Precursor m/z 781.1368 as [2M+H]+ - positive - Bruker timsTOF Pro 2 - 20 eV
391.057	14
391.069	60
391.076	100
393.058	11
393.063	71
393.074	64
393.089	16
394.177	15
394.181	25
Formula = C15H19ClN2O6S
